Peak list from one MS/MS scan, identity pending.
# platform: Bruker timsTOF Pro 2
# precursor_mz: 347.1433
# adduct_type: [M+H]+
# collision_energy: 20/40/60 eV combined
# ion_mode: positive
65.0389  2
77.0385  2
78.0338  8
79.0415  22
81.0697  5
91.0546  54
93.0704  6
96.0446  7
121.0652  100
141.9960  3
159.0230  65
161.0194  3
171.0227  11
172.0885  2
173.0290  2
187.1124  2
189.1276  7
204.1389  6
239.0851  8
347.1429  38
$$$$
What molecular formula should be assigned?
C18H22N2O3S
Elucidated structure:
COc1ccccc1C1(CNS(=O)(=O)c2cccnc2)CCCC1
